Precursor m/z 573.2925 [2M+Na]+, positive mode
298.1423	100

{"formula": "C16H21NO3", "instrument": "Bruker timsTOF Pro 2", "collision_energy": "20 eV", "ccs": "227.8"}
